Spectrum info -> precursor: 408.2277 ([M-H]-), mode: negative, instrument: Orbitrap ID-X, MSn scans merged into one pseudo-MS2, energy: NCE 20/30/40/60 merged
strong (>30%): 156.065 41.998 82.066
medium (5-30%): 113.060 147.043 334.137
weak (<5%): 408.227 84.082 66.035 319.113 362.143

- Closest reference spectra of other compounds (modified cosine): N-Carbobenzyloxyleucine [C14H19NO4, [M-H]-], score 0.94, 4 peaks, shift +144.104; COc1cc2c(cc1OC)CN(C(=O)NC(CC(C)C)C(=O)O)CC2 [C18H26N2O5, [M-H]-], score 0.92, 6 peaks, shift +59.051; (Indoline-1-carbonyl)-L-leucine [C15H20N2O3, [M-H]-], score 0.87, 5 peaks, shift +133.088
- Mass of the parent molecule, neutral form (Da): 409.2365
- Provide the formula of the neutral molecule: C24H31N3O3
- Main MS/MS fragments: 156.065 C7H10NO3-, 82.066 C5H8N-, 41.998 CNO-
- Canonical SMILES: CCC(C)C(NC(=O)N1CCN(C(c2ccccc2)c2ccccc2)CC1)C(=O)O
